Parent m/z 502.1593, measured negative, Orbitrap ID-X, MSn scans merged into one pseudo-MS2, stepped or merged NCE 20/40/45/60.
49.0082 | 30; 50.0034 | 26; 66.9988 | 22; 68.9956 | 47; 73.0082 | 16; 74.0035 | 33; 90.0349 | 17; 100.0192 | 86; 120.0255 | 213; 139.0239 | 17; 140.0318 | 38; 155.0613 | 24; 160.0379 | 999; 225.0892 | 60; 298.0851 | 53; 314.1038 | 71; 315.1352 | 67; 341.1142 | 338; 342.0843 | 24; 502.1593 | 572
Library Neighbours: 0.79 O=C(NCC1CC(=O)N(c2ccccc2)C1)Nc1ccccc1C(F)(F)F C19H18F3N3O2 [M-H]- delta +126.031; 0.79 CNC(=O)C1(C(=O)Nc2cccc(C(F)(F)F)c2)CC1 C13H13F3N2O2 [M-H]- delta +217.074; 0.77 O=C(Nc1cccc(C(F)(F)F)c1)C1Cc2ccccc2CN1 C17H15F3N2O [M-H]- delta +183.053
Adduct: [M-H]-
Candidate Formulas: C15H30F5N5O4S2 (+1.3 ppm), C18H24F3N9O3S (-1.8 ppm), C26H20F3N7O (-3.1 ppm); 183 CHNOPSFCl formulas within 5 ppm
Formula: C26H20F3N7O
Fragments: 315.1352 C18H15N6-; 314.1038 C18H12N5O-; 160.0379 C7H5F3N-; 120.0255 C7H3FN-; 100.0192 C7H2N-
Class: Anilides
Smiles: Cc1ccc(C(=O)Nc2cccc(C(F)(F)F)c2)cc1Nc1nc(-c2cccnc2)nc2c1cnn2C
Name: NVP-BHG712
